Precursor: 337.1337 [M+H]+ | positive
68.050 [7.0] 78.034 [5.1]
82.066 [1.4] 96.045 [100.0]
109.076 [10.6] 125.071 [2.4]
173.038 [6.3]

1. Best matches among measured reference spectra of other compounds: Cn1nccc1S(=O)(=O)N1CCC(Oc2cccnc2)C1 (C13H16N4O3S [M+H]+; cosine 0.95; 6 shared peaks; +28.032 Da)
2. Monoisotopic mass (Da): 336.1256
3. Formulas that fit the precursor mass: C11H23ClF2N2O5 (+0.2 ppm), C15H20N4O3S (+2.4 ppm), C14H24O7S (+6.4 ppm), C16H21N2O4P (+7.5 ppm), C12H24N4O3S2 (-7.6 ppm); 65 CHNOPSFCl formulas within 10 ppm
4. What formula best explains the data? C15H20N4O3S
5. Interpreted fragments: 109.076 C6H9N2+, 96.045 C5H6NO+, 68.050 C4H6N+
6. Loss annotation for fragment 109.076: C9H12N2O3S
7. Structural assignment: Cc1nn(C)c(C)c1S(=O)(=O)N1CCC(Oc2cccnc2)C1
8. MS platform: Bruker timsTOF Pro 2
9. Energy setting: 60 eV
10. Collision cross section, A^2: 176.7
